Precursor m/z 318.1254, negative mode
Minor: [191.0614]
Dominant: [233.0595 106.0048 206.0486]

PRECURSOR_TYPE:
[M-H]-
From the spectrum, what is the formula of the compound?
C19H17N3O2
Which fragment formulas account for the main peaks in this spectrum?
206.0486 C13H6N2O-, 191.0614 C13H7N2-, 106.0048 C4N3O-
Structural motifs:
nitrile; benzene ring
Molecular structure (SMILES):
N#Cc1nc(-c2cccc3ccccc23)oc1NCC1CCCO1
Instrument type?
Bruker timsTOF Pro 2
Collision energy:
40 eV
CCS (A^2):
183.9
